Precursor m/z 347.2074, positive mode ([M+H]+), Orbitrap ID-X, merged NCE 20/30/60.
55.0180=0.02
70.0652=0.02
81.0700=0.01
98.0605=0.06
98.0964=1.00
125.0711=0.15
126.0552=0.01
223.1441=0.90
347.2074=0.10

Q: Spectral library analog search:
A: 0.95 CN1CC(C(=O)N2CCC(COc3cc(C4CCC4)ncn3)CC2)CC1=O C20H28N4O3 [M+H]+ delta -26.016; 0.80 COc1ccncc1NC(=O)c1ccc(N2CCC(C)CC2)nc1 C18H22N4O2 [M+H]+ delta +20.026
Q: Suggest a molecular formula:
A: C18H26N4O3
Q: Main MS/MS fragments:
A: 223.1441 C12H19N2O2+, 125.0711 C6H9N2O+, 98.0964 C6H12N+, 98.0605 C5H8NO+
Q: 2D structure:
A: O(CC1CCN(C(=O)C2CCC(=O)NC2)CC1)c1ncnc(C)c1C
